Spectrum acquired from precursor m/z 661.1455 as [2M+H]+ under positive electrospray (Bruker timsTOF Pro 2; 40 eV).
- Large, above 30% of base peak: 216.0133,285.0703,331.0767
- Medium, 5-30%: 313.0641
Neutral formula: C13H15FN2O5S. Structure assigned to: 1-[4-fluoro-3-(methylsulfamoyl)benzoyl]pyrrolidine-2-carboxylic acid. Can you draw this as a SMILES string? CNS(=O)(=O)c1cc(C(=O)N2CCCC2C(=O)O)ccc1F.
